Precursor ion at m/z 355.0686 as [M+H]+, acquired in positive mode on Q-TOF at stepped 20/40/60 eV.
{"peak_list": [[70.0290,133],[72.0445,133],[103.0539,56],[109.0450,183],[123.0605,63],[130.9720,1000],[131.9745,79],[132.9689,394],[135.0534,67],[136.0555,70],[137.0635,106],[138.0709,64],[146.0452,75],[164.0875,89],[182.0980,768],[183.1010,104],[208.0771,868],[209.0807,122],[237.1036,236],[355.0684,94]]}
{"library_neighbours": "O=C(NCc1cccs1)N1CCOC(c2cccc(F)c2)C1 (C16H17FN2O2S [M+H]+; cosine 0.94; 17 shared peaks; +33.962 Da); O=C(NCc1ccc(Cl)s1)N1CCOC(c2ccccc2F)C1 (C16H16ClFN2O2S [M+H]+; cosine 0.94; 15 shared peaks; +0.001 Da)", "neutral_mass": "354.0605", "formula": "C16H16ClFN2O2S", "fragments": "237.1036 C12H14FN2O2+; 208.0771 C11H11FNO2+; 182.0980 C10H13FNO+; 164.0875 C10H11FN+; 130.9720 C5H4ClS+; 109.0450 C7H6F+; 72.0445 C3H6NO+; 70.0290 C3H4NO+", "diagnostic_ions": "109.0450 = fluorobenzyl", "smiles": "O=C(NCc1ccc(Cl)s1)N1CCOC(c2ccc(F)cc2)C1", "name": "N-[(5-chlorothiophen-2-yl)methyl]-2-(4-fluorophenyl)morpholine-4-carboxamide"}
